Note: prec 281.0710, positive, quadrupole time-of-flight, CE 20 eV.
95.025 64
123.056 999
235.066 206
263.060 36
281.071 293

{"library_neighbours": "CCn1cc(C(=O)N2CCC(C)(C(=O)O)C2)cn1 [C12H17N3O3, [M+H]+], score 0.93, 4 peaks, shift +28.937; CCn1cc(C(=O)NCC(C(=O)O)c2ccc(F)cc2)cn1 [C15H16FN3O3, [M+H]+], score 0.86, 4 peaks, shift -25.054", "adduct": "[M+H]+", "formula": "C11H12N4O3S", "fragments": "263.060 C11H11N4O2S+; 235.066 C10H11N4OS+; 123.056 C6H7N2O+; 95.025 C4H3N2O+", "rdbe": "8", "name": "2-[2-(1-ethyl-1H-pyrazole-4-amido)-1,3-thiazol-4-yl]acetic acid", "smiles": "CCn1cc(C(=O)Nc2nc(CC(=O)O)cs2)cn1"}
